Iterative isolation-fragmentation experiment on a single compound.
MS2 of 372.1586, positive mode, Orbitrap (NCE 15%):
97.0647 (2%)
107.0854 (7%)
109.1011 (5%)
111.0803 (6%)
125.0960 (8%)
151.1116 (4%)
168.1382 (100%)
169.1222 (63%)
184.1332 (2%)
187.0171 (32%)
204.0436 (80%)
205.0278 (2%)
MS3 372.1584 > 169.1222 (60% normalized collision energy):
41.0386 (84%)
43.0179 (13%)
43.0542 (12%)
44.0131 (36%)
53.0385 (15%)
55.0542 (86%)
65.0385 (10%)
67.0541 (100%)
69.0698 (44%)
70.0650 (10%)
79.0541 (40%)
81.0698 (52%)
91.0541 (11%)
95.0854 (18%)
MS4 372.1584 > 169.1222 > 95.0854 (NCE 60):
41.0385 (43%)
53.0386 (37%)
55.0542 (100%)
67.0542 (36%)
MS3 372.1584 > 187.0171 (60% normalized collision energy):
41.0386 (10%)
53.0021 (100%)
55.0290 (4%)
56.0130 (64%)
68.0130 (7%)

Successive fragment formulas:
C16H26N3O5S+ -(C6H9N3O3S)-> C10H17O2+ -(C3H6O2)-> C7H11+
C16H26N3O5S+ -(C10H19NO2)-> C6H7N2O3S+
{"adduct": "[M+H]+", "formula": "C16H25N3O5S", "smiles": "CC(C)C1CC(CC(=O)NS(=O)(=O)c2cnn3c2OCCC3)CCO1"}
